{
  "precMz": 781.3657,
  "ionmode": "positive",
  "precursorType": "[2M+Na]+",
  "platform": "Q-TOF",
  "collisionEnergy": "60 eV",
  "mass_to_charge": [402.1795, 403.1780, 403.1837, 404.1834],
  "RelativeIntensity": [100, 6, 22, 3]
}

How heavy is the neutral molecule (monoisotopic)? 379.1896. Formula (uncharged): C22H25N3O3. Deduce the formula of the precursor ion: C44H50N6NaO6+. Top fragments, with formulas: 402.1795 C22H25N3NaO3+. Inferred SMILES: O=C(NCCNC(=O)C1CCCN1C(=O)Cc1ccccc1)c1ccccc1. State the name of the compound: N-(2-{[1-(2-phenylacetyl)pyrrolidin-2-yl]formamido}ethyl)benzamide.
